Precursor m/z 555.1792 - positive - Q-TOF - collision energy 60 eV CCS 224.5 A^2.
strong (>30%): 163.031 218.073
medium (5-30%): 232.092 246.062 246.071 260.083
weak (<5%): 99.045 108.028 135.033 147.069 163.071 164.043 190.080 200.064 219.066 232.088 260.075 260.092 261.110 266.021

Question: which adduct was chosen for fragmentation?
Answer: [2M+H]+
Question: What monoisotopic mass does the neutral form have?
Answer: 277.0863
Question: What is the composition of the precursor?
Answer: C26H25F2N6O6+
Question: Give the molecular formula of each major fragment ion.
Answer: 260.083 C13H11FN3O2+, 218.073 C11H9FN3O+, 163.031 C8H4FN2O+
Question: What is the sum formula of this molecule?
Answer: C13H12FN3O3
Question: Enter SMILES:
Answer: COC(=O)C1(NC(=O)c2cc(F)cc3[nH]cnc23)CC1
